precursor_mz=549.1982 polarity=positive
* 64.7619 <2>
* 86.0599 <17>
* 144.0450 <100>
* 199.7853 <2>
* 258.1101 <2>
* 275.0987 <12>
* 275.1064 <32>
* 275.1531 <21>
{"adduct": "[2M+H]+", "formula": "C14H14N2O4", "fragments": "144.0450 C9H6NO+, 86.0599 C4H8NO+", "rdbe": "9", "name": "4-[3-(cyanomethyl)benzoyl]morpholine-3-carboxylic acid", "smiles": "C1(C(=O)O)COCCN1C(=O)c1cccc(CC#N)c1", "instrument": "Bruker timsTOF Pro 2", "collision_energy": "stepped 20/40/60 eV", "ccs": "221.0"}
